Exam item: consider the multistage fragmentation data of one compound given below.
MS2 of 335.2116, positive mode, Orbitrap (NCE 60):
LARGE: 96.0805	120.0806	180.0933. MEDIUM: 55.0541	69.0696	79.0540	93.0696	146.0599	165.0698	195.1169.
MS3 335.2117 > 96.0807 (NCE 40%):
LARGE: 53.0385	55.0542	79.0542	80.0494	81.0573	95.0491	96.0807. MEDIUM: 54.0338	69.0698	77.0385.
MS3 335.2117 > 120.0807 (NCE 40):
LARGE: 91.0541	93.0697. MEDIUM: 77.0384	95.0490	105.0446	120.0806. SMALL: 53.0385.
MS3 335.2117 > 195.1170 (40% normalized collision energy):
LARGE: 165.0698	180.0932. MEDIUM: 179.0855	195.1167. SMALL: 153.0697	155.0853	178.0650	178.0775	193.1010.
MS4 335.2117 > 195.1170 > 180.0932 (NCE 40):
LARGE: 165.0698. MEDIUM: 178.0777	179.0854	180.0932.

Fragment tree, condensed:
C22H27N2O+ -(C16H17NO)-> C6H10N+
C22H27N2O+ -(C14H17NO)-> C8H10N+
C22H27N2O+ -(C7H12N2O)-> C15H15+ -(CH3)-> C14H12+
Q: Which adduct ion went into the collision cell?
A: [M+H-H2O]+
Q: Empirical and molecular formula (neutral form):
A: C22H28N2O2
Q: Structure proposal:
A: Cc1ccc(C(O)(C(=O)NNC2CCCCC2)c2ccc(C)cc2)cc1
